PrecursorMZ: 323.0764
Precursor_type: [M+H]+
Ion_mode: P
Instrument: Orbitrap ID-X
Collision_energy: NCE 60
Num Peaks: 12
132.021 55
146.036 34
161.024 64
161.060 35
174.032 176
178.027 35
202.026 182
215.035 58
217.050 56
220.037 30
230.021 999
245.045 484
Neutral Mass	322.0689
Precursor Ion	C15H15O8+
Fragments	245.045 C13H9O5+; 230.021 C12H6O5+; 202.026 C11H6O4+; 174.032 C10H6O3+; 161.024 C9H5O3+
Formula	C15H14O8
Rdbe	9
Class	Organoheterocyclic compounds > Benzopyrans > 1-benzopyrans
Groups	ester; phenol; alcohol; methoxy; benzene ring
Smiles	COC(=O)c1c(O)c(O)cc2oc3c(c(=O)c12)COC(C)(O)C3
